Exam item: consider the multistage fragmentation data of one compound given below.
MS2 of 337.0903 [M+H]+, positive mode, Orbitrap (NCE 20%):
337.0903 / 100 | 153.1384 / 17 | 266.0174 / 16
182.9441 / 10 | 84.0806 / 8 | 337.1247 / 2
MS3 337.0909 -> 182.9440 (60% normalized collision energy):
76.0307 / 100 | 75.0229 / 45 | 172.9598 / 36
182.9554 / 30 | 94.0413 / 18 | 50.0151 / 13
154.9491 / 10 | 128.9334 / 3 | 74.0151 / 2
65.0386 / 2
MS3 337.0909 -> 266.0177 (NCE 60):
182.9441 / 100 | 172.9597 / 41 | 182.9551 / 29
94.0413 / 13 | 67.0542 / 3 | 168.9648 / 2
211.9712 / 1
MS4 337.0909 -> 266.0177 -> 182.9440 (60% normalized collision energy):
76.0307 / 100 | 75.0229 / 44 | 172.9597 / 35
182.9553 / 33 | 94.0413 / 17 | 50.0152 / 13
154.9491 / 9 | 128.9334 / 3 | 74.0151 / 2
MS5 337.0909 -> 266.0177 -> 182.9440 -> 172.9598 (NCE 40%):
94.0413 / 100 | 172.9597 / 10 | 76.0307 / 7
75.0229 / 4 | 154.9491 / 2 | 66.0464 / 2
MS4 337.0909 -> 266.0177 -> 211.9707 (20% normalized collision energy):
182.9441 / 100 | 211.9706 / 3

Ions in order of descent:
C16H22BrN2O+ -(C9H18N2)-> C7H4BrO+
C16H22BrN2O+ -(C4H9N)-> C12H13BrNO+ -(C5H9N)-> C7H4BrO+
C16H22BrN2O+ -(C4H9N)-> C12H13BrNO+ -(C4H6)-> C8H7BrNO+
FORMULA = C16H21BrN2O
SMILES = C1CCN(C2CCN(C(=O)c3cccc(Br)c3)CC2)C1
